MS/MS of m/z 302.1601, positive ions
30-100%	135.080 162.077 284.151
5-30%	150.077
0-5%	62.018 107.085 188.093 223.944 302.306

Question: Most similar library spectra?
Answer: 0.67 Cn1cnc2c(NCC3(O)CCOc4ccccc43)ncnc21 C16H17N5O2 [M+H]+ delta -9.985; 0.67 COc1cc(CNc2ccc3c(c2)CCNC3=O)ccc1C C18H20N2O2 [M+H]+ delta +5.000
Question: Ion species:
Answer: [M+H]+
Question: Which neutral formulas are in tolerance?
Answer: C15H19N5O2 (-3.5 ppm), C9H24ClN5O4 (+3.8 ppm), C7H21ClFN9O (-4.4 ppm); 13 CHNOPSFCl formulas within 5 ppm
Question: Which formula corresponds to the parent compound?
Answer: C15H19N5O2
Question: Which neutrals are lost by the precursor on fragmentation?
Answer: H2O (water) to 284.151
Question: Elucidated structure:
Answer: Cc1cc(C(O)CCNc2ncnc3c2ncn3C)c(C)o1
Question: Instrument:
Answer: Orbitrap ID-X
Question: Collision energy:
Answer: NCE 20%
